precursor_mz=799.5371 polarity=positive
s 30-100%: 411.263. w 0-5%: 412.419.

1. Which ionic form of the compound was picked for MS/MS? [2M+Na]+
2. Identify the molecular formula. C23H36N2O3
3. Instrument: Bruker timsTOF Pro 2
4. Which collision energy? 20/40/60 eV combined
5. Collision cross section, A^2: 291.8
